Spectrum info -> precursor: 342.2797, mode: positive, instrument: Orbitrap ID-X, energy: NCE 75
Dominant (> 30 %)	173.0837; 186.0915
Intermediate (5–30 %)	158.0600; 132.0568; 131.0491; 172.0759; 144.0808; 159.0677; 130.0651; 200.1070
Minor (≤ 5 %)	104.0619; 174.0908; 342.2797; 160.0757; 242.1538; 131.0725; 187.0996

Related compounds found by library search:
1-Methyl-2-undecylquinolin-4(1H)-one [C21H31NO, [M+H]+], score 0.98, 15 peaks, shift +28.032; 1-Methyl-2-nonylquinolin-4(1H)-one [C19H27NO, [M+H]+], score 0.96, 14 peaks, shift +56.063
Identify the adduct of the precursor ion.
[M+H]+
Formulas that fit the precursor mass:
C23H35NO (+1.6 ppm), C20H36FNO2 (-1.7 ppm), C13H33F2N7O (+2.8 ppm)
Molecular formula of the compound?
C23H35NO
Can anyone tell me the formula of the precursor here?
C23H36NO+
Proposed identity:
Dihydroevocarpine
Molecular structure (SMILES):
CCCCCCCCCCCCCc1cc(=O)c2ccccc2n1C
Which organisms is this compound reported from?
Tetradium ruticarpum
